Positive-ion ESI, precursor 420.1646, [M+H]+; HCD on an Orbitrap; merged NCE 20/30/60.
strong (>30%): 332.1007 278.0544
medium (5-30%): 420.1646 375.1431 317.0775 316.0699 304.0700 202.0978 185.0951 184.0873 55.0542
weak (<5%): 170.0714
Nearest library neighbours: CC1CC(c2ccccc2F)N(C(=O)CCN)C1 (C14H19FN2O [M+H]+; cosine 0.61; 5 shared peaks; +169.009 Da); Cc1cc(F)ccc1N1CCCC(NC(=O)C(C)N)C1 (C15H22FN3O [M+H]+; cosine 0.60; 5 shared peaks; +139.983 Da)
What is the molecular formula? C20H20F3N5O2
What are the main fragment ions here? 332.1007 C17H13F3N3O+, 278.0544 C13H7F3N3O+, 55.0542 C4H7+
Substructure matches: amide, secondary amine, benzene ring, pyridine, imidazole, aryl fluoride
Proposed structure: c1(F)cc(Oc2ccc3nc(CNC(C)C(N)=O)n(C4CCC4)c3n2)cc(F)c1F
